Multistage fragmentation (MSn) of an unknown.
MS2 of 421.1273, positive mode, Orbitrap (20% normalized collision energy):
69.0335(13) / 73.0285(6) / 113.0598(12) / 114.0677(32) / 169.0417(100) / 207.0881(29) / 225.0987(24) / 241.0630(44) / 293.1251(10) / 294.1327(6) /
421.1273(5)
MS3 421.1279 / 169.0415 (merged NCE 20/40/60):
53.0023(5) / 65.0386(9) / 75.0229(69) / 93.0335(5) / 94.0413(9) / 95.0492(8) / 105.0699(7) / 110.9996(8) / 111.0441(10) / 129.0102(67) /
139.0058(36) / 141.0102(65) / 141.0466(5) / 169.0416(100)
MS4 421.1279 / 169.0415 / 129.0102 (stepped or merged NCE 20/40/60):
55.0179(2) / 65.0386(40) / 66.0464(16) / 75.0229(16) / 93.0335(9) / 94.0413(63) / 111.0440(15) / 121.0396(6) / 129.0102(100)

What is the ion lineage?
C19H22ClN4O5+, minus C10H12N4O4 gives C9H10ClO+, minus C3H4 gives C6H6ClO+
Q: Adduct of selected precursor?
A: [M+H]+
Q: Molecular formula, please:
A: C19H21ClN4O5
Q: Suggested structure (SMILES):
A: c1cc(Cl)ccc1OC(C)(C)C(=O)OCCn1cnc2c1c(=O)n(C)c(=O)n2C
Q: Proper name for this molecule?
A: Etofylline clofibrate
